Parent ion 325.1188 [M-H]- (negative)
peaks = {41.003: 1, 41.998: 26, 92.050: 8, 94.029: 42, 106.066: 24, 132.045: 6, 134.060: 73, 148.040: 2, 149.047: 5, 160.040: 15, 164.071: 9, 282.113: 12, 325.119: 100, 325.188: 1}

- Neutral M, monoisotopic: 326.1267
- Which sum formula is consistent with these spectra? C18H18N2O4
- Which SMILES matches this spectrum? COc1cc(=O)n2c(c1C(=O)Nc1ccc(C(C)=O)cc1)CCC2
- MS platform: Orbitrap ID-X
- CE: NCE 20/30/45/60 merged
